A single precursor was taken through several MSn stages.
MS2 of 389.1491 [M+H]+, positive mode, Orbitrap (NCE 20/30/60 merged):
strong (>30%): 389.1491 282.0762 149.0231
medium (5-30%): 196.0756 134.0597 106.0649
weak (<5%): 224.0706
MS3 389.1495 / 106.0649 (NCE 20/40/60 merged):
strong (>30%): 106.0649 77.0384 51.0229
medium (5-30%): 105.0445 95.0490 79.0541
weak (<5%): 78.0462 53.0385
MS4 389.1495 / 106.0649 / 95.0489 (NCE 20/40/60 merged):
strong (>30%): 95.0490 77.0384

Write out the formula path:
C23H21N2O4+, minus C16H13NO4 gives C7H8N+
Question: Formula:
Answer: C23H20N2O4
Question: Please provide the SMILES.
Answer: Cc1ccc(C(=O)N(C)c2ccccc2)cc1NC(=O)c1ccc2c(c1)OCO2
